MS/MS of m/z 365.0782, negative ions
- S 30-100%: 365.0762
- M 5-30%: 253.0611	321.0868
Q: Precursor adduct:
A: [M-H]-
Q: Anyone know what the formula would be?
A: C19H14N2O6
Q: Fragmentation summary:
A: 321.0868 C18H13N2O4-, 253.0611 C14H9N2O3-
Q: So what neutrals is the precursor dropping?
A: CO2 (carbon dioxide) to 321.0868
Q: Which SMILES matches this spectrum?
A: O=C(Nc1ccc(O)c(C(=O)O)c1)c1cccc(NC(=O)c2ccco2)c1
Q: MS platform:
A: Orbitrap ID-X
Q: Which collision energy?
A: NCE 20
